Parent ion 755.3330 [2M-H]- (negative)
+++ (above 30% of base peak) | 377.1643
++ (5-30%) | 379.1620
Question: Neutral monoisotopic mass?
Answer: 378.1710
Question: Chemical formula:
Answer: C20H27ClN2O3
Question: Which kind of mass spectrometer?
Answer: Bruker timsTOF Pro 2
Question: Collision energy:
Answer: 40 eV
Question: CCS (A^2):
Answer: 275.8
